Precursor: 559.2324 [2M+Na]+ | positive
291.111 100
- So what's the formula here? C16H16N2O2
- Precursor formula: C32H32N4NaO4+
- Number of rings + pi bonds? 10
- Which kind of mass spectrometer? Bruker timsTOF Pro 2
- Which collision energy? 20 eV
- Collision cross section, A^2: 249.3
